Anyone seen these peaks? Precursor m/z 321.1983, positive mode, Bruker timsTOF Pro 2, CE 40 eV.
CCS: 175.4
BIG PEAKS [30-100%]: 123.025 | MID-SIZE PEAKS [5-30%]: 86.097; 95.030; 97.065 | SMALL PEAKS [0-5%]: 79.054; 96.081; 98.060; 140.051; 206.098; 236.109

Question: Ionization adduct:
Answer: [M+H]+
Question: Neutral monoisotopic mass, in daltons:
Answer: 320.1900
Question: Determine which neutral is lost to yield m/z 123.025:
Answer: C11H22N2O
Question: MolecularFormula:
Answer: C18H25FN2O2
Question: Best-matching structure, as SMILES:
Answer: O=C(NCC1(N2CCCCC2)CCOCC1)c1ccc(F)cc1
